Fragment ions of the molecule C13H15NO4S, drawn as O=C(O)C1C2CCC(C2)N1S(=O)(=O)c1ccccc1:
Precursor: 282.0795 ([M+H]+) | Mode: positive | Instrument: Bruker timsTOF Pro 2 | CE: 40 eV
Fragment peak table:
mz,intensity,formula
67.055,3,C5H7+
77.039,100,C6H5+
79.055,3,C6H7+
94.065,7,C6H8N+
96.081,4,C6H10N+
141.001,53,C6H5O2S+
142.997,4,
170.028,4,C7H8NO2S+
208.043,40,C10H10NO2S+
210.040,3,
236.074,6,C12H14NO2S+
Ion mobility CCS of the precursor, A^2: 153.0
